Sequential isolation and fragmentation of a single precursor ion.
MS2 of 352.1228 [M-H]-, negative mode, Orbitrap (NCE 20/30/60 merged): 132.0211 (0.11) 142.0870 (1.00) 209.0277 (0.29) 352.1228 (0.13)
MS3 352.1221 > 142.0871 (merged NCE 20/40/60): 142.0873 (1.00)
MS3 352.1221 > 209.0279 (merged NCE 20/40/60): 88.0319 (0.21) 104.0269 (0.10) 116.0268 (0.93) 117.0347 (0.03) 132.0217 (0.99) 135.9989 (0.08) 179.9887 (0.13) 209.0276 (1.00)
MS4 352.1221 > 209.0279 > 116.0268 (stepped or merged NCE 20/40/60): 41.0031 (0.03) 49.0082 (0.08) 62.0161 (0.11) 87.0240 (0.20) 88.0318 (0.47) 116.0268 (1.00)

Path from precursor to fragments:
C17H22NO5S- -(C10H10O3S)-> C7H12NO2-
C17H22NO5S- -(C7H13NO2)-> C10H9O3S- -(C2H5O2S)-> C8H4O-
Question: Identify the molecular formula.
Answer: C17H23NO5S
Question: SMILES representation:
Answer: CCS(=O)(=O)c1ccc(CC(=O)NC2(C(=O)O)CCCCC2)cc1
